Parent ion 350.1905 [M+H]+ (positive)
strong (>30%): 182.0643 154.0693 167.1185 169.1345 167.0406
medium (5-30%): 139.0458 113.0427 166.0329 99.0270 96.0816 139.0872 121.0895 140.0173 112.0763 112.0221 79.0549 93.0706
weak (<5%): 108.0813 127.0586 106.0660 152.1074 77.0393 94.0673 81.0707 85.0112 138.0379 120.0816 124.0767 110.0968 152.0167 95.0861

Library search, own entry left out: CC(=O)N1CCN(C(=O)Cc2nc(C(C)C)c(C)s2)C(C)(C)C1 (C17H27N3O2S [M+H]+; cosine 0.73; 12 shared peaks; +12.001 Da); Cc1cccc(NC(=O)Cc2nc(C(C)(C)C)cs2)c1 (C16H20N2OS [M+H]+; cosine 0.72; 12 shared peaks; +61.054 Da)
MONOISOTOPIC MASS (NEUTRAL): 349.1824
Formula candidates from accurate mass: C15H28FN3O3S (-0.9 ppm), C18H27N3O2S (+2.4 ppm), C10H23N9O5 (+2.9 ppm), C15H31N3O2S2 (-7.3 ppm); 38 CHNOPSFCl formulas within 10 ppm
What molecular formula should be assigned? C18H27N3O2S
Ion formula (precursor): C18H28N3O2S+
Assign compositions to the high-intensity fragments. 182.0643 C9H12NOS+, 169.1345 C9H17N2O+, 167.1185 C9H15N2O+, 167.0406 C8H9NOS+, 154.0693 C8H12NS+
What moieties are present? amide; lactam; piperidine; thiazole
Structure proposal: Cc1sc(CC(=O)N2CCC3(CCN(C)C3=O)CC2)nc1C(C)C
MS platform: Bruker timsTOF Pro 2
Collision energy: 60 eV
CCS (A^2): 181.9
